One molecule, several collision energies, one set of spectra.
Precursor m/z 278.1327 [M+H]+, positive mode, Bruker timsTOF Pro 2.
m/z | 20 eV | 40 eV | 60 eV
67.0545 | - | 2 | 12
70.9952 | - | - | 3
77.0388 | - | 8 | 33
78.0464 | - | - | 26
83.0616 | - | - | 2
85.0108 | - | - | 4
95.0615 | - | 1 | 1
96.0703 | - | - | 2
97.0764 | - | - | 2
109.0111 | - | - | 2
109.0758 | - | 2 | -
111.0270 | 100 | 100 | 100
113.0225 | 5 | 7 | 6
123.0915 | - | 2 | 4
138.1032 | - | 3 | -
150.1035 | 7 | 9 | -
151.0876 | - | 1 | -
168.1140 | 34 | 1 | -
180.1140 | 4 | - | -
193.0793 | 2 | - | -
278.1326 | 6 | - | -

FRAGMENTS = 168.1140 C8H14N3O+; 111.0270 C6H7S+
FORMULA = C14H19N3OS
NAME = (2S,3S)-2-(1-methyl-1H-imidazol-2-yl)-N-[(5-methylthiophen-2-yl)methyl]oxolan-3-amine
SMILES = c1cc(CNC2CCOC2c2nccn2C)sc1C
